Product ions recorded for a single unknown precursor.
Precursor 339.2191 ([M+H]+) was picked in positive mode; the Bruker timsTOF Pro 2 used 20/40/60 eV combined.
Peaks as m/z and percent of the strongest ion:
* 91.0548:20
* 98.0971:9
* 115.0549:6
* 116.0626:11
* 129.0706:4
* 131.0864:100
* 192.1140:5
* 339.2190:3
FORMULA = C20H26N4O
SMILES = O=C(NCc1ccc(C2CC2)cc1)N1CCC(Cn2cccn2)CC1
NAME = N-[(4-cyclopropylphenyl)methyl]-4-[(1H-pyrazol-1-yl)methyl]piperidine-1-carboxamide
